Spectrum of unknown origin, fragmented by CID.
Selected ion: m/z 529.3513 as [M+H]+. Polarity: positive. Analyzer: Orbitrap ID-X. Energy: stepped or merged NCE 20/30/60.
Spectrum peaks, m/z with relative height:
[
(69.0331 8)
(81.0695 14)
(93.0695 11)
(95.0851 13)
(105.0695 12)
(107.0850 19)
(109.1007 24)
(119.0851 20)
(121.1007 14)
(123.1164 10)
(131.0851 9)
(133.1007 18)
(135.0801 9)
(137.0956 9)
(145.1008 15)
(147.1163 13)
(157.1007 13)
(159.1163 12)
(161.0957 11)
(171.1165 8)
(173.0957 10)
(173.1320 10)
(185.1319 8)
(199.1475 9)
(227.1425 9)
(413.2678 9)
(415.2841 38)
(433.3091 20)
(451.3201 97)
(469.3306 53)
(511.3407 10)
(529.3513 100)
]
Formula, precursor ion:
C32H49O6+
For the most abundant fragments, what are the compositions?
469.3306 C30H45O4+, 451.3201 C30H43O3+, 433.3091 C30H41O2+, 415.2841 C26H39O4+, 109.1007 C8H13+
Proposed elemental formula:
C32H48O6
Any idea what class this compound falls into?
Lipids and lipid-like molecules > Prenol lipids
Resolved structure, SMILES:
O(C(C)=O)C(CC(C)C1=C2CC(O)C3C4(C)CCC(=O)C(C)(C)C4CCC3(C)C2(C)CC1=O)C1OC1(C)C
Which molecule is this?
Alisol C monoacetate
Dominant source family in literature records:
Alismataceae
